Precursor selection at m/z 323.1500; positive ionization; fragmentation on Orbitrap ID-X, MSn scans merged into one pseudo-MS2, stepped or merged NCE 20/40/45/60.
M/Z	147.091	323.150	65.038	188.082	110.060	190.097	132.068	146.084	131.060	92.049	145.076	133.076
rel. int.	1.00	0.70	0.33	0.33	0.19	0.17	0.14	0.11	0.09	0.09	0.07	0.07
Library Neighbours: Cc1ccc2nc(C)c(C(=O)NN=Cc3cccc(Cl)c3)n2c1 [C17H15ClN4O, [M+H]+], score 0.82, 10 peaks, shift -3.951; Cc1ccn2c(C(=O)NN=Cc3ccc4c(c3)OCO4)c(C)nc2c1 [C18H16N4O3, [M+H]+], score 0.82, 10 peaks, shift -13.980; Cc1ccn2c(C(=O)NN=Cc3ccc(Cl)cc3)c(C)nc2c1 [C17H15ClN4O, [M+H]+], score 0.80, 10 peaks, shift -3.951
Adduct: [M+H]+
Neutral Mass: 322.1430
Formula: C18H18N4O2
Smiles: COc1ccccc1C=NNC(=O)c1c(C)nc2ccc(C)cn12
